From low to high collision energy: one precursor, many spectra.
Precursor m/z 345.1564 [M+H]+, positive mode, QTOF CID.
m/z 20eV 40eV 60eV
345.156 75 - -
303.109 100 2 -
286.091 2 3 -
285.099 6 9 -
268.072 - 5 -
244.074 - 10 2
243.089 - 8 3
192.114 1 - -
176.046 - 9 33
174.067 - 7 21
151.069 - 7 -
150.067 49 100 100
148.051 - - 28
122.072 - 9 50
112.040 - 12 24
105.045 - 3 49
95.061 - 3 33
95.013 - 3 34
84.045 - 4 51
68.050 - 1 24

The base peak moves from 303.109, C14H15N4O4+, at the lowest energy to 150.067, C7H8N3O+, at the highest.
- Which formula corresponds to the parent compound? C17H20N4O4
- Identify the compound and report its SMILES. CC(C)n1nc(-c2ccco2)cc1NC(=O)CC1CC(=O)NC(=O)C1
